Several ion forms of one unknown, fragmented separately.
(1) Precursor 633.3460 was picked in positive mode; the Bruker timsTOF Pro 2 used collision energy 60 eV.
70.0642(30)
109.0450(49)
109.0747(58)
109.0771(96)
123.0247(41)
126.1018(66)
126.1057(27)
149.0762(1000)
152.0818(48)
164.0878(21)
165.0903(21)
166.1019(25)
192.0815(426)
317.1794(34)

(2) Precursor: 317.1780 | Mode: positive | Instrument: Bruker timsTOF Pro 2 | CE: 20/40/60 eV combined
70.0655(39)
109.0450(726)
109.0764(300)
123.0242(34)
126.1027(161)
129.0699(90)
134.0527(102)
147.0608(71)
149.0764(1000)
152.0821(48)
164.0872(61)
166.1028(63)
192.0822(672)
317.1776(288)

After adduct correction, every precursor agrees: 316.1694 from 633.3460 as [2M+H]+, 316.1707 from 317.1780 as [M+H]+.
Anyone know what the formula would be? C17H21FN4O. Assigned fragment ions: from the [M+H]+ precursor, 192.0822 C11H11FNO+, 149.0764 C10H10F+, 126.1027 C6H12N3+, 109.0764 C6H9N2+, 109.0450 C7H6F+. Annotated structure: Cn1cc(CCNC(=O)N2CCCC2c2ccc(F)cc2)cn1.
